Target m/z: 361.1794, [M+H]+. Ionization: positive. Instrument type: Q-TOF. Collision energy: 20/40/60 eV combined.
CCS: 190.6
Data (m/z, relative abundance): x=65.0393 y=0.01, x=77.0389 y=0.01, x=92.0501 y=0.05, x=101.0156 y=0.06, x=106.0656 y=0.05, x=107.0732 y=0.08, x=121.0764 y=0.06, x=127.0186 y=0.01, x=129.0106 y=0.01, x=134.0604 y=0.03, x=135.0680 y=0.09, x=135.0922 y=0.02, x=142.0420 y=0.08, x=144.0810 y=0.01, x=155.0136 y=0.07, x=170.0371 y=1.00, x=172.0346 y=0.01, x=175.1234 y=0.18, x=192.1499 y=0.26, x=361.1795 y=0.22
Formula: C19H25ClN4O
Smiles: COc1ncc(C(C)NC2CCN(Cc3ccccn3)CC2)cc1Cl
Name: N-[1-(5-chloro-6-methoxypyridin-3-yl)ethyl]-1-[(pyridin-2-yl)methyl]piperidin-4-amine
